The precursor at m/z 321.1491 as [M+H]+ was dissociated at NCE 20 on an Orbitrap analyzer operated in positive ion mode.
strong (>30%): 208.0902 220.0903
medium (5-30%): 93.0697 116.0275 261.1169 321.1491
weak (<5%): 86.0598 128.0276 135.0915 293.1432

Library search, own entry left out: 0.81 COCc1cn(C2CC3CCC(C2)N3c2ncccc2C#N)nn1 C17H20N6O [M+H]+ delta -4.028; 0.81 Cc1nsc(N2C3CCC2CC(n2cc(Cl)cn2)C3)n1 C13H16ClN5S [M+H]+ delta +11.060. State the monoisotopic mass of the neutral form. 320.1419. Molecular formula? C14H20N6OS. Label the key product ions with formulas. 208.0902 C10H14N3S+; 116.0275 C3H6N3S+; 93.0697 C7H9+. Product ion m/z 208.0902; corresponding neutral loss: C4H7N3O. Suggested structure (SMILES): C12CCC(CC(n3cc(COC)nn3)C1)N2c1nc(C)ns1.
